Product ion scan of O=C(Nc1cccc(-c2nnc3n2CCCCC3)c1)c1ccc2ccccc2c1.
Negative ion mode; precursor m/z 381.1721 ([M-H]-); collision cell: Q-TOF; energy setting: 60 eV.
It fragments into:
intense, > 30 %: 127.056 [C10H7-] / 198.054 [C10H6N4O-] / 223.098 [C13H11N4-] | moderate, 5–30 %: 143.026 / 197.083 [C11H9N4-] / 199.062 [C10H7N4O-] / 211.063 [C11H7N4O-] / 224.074 / 225.114 [C13H13N4-] / 253.109 [C14H13N4O-] / 271.088 | faint, ≤ 5 %: 381.172 [C24H21N4O-]
Ion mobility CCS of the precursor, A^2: 203.0
